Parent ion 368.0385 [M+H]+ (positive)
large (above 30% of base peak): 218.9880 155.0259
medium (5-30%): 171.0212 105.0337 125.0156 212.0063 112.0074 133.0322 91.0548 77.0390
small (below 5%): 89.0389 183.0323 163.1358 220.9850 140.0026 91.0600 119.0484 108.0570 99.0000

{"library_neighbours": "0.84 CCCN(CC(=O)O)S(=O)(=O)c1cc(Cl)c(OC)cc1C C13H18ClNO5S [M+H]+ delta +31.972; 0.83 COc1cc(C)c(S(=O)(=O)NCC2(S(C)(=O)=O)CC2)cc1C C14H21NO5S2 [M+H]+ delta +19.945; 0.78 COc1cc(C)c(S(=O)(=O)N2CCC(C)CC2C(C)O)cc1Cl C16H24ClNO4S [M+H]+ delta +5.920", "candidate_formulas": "C15H9N7OS2 (+0.6 ppm), C19H10FNO4S (-0.6 ppm), C13H18ClNO5S2 (-0.7 ppm), C20H11F2NS2 (+3.1 ppm), C7H11ClF4N7O2P (-6.6 ppm); 148 CHNOPSFCl formulas within 10 ppm", "formula": "C13H18ClNO5S2", "fragments": "218.9880 C8H8ClO3S+; 212.0063 C5H10NO4S2+; 155.0259 C8H8ClO+; 133.0322 C5H9O2S+; 125.0156 C7H6Cl+; 105.0337 C7H5O+; 91.0548 C7H7+; 77.0390 C6H5+", "smiles": "C1(CNS(=O)(=O)c2cc(Cl)c(OC)cc2C)(S(C)(=O)=O)CC1", "name": "5-chloro-N-[(1-methanesulfonylcyclopropyl)methyl]-4-methoxy-2-methylbenzene-1-sulfonamide", "instrument": "Bruker timsTOF Pro 2", "collision_energy": "20/40/60 eV combined", "ccs": "190.0"}
